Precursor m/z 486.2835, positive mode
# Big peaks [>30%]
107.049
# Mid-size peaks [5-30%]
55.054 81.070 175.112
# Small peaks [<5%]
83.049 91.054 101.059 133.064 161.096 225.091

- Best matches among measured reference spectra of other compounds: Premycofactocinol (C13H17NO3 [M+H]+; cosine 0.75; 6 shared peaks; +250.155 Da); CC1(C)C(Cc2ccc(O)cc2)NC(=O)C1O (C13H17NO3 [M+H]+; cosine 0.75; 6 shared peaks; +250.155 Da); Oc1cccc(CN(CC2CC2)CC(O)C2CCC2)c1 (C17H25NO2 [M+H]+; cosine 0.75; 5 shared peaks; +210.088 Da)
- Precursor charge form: [M+NH4]+
- Possible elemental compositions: C21H38F6O2S (0.0 ppm), C25H28N10 (-0.4 ppm), C21H41FN2O4S2 (+1.1 ppm), C28H36O6 (-3.2 ppm); 70 CHNOPSFCl formulas within 5 ppm
- Formula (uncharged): C28H36O6
- What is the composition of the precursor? C28H40NO6+
- Structure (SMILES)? CCC(C)(Oc1ccc(C2(c3ccc(OC(C)(CC)C(=O)O)cc3)CCCCC2)cc1)C(=O)O
- What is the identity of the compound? clinofibrate
- Which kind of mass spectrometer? Orbitrap ID-X
- Which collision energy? NCE 60%
